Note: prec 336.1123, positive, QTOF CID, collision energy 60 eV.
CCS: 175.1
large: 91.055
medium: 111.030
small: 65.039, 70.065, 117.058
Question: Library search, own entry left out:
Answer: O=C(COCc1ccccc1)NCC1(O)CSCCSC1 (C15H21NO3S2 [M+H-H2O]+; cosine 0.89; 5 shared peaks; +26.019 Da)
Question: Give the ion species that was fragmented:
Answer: [M+H]+
Question: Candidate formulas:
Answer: C14H17N5O3S (-0.6 ppm), C14H22FNO3S2 (+7.5 ppm), C12H14FN9S (-8.0 ppm); 70 CHNOPSFCl formulas within 10 ppm
Question: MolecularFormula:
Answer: C14H17N5O3S
Question: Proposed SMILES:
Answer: Cc1cccc(S(=O)(=O)Nc2[nH]nnc2C(=O)N2CCCC2)c1
